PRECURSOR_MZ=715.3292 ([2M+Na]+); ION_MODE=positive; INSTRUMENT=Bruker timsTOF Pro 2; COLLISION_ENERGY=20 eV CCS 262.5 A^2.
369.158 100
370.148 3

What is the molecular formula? C19H23FN2O3.
